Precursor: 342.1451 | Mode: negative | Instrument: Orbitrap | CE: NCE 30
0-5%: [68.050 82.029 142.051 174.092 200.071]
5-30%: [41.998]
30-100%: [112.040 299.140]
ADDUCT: [M-H]-
NEUTRAL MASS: 343.1532
PRECURSOR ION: C18H20N3O4-
FRAGMENTS: 41.998 CNO-
DIAGNOSTIC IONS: 41.998 = cyanate
FORMULA: C18H21N3O4
RDBE: 10
GROUPS: amide, alcohol, benzene ring, pyrimidine
SMILES: O=C(NCc1cn(CCO)c(=O)[nH]c1=O)c1ccc2c(c1)CCCC2
